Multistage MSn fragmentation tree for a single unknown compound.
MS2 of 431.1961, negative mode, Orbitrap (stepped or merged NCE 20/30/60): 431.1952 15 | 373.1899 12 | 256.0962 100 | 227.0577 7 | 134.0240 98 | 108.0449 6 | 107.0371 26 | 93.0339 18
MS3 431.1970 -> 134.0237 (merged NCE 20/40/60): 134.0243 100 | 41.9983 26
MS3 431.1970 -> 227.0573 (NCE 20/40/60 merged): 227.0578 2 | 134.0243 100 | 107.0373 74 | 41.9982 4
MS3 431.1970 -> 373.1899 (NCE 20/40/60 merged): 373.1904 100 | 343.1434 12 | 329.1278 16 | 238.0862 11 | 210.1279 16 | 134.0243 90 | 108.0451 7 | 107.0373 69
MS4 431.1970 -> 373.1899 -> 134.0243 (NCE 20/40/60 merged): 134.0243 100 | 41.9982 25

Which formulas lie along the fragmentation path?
C26H27N2O4- -(C19H23NO2)-> C7H4NO2-
C26H27N2O4- -(C13H18NO)-> C13H9NO3-
C26H27N2O4- -(C2H2O2)-> C24H25N2O2- -(C17H21N)-> C7H4NO2-
1. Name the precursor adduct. [M-H]-
2. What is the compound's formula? C26H28N2O4
3. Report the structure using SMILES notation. CCOc1ccccc1NC(=O)c1ccc(OCC(=O)Nc2ccccc2C(C)C)cc1
